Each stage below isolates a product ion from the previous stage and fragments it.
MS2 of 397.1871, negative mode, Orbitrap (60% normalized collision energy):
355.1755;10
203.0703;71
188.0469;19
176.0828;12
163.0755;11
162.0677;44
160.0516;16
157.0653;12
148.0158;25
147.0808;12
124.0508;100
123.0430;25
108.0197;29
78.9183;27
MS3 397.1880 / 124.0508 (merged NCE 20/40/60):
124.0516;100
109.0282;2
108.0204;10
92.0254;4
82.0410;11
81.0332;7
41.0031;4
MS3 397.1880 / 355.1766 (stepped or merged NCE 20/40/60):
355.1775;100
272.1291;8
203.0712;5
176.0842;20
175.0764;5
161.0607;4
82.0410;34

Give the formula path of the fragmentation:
C21H25N4O4-, minus C16H19NO3 gives C5H6N3O-
C21H25N4O4-, minus C2H2O gives C19H23N4O3-
1. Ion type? [M-H]-
2. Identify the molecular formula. C21H26N4O4
3. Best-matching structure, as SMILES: CC(=O)Nc1cnn(C2CCN(C(=O)COc3cccc4c3OC(C)(C)C4)C2)c1
